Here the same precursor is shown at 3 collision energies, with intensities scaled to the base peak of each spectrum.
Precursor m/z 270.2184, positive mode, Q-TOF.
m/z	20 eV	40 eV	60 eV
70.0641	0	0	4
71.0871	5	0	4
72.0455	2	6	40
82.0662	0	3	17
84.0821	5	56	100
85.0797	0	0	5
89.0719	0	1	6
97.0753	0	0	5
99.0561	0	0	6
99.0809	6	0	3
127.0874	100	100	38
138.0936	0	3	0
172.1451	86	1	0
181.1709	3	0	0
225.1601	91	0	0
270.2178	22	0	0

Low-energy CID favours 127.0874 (C6H11N2O+), whereas high-energy CID favours 84.0821 (C5H10N+).
1. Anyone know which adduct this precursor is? [M+H]+
2. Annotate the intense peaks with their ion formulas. 225.1601 C12H21N2O2+; 172.1451 C8H18N3O+; 127.0874 C6H11N2O+; 84.0821 C5H10N+; 82.0662 C5H8N+; 72.0455 C3H6NO+
3. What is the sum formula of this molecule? C14H27N3O2
4. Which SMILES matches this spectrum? N1(C(=O)C(CC)CC)CCC(NC(=O)N(C)C)CC1
